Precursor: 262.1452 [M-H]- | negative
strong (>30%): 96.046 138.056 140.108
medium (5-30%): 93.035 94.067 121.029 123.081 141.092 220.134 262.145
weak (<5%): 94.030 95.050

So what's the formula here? C15H21NO3. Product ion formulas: 220.134 C13H18NO2-; 140.108 C8H14NO-; 138.056 C7H8NO2-; 123.081 C8H11O-; 121.029 C7H5O2-; 96.046 C5H6NO-; 94.067 C6H8N-; 93.035 C6H5O-. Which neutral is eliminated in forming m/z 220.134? C2H2O. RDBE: 6. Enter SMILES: c1(CNC(=O)CC2CCCCC2)cc(O)cc(O)c1. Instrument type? Bruker timsTOF Pro 2. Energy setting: 40 eV. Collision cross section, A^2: 173.9.
